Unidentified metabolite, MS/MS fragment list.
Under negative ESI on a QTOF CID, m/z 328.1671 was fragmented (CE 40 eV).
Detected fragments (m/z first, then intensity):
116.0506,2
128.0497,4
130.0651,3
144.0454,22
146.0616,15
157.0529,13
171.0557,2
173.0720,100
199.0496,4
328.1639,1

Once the [M-H]- adduct is accounted for, M = 328.1671 + 1.0073 = 329.1744 Da.
Accurate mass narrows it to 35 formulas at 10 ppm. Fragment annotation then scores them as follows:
C18H23N3O3 +1.3 ppm, 100%
C12H24N7O2P +4.5 ppm, 100%
C11H20FN9O2 +6.0 ppm, 99%
C16H22F3N3O +8.7 ppm, 99%
C14H19N9O +9.5 ppm, 100%
Coverage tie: C18H23N3O3 and C14H19N9O. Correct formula C18H23N3O3, mass error +1.3 ppm, RDBE 9.
Annotated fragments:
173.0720 C10H9N2O-, loss of C8H13NO2
157.0529 C10H7NO-, loss of C8H15N2O2
146.0616 C9H8NO-, loss of C9H14N2O2
144.0454 C9H6NO-, loss of C9H16N2O2
128.0497 C9H6N-, loss of C9H16N2O3
Best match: O=C(NCCC1CCCCO1)NCc1cc(=O)[nH]c2ccccc12 [C18H23N3O3]
